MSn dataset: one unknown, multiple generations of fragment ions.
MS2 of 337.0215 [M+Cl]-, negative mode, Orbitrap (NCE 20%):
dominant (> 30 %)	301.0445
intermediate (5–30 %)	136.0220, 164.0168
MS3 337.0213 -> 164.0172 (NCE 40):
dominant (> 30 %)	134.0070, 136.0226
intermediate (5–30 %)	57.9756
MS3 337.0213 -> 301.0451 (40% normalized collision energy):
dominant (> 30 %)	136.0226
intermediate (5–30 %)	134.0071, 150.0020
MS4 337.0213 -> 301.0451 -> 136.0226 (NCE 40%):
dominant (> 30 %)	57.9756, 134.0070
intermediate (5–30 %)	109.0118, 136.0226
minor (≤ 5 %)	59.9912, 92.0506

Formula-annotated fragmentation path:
C15H11ClFN2O2S- -(C7H5ClFNO)-> C8H6NOS-
C15H11ClFN2O2S- -(ClH)-> C15H10FN2O2S- -(C8H4FNO2)-> C7H6NS-
Formula: C15H11FN2O2S
Name: N-(3-fluorophenyl)-2-(2-oxo-1,3-benzothiazol-3(2H)-yl)acetamide
Smiles: O=C(Cn1c(=O)sc2ccccc21)Nc1cccc(F)c1
